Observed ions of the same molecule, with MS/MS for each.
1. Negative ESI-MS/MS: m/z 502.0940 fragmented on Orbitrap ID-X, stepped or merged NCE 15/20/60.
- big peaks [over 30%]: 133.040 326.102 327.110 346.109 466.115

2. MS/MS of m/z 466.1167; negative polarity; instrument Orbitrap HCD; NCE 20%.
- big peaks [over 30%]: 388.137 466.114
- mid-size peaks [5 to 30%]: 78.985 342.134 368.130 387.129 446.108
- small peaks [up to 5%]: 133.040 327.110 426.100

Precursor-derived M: 467.1246 from 502.0940 as [M+Cl]-, 467.1240 from 466.1167 as [M-H]-.
What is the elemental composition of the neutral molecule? C20H20F3N5O3S. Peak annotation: from the [M+Cl]- precursor, 466.115 C20H19F3N5O3S-. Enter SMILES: CN(c1cccc(CNc2nc(Nc3ccc(O)cc3)ncc2C(F)(F)F)c1)S(C)(=O)=O.
